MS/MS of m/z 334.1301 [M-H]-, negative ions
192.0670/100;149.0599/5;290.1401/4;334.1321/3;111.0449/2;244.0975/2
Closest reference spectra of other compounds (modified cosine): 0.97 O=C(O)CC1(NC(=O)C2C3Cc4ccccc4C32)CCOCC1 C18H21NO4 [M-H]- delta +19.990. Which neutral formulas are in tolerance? C13H17F4N5O (+1.4 ppm), C17H21NO6 (+1.5 ppm), C13H25F4NS2 (+2.8 ppm); 48 CHNOPSFCl formulas within 10 ppm. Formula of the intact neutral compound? C17H21NO6. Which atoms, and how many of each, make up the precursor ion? C17H20NO6-. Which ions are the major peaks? 290.1401 C16H20NO4-, 192.0670 C10H10NO3-, 149.0599 C9H9O2-. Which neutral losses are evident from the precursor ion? CO2 (carbon dioxide) to 290.1401. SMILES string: O=C(O)CC1(NC(=O)c2ccc3c(c2)OCCCO3)CCOCC1. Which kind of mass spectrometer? Bruker timsTOF Pro 2. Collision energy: 40 eV. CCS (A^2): 186.4.
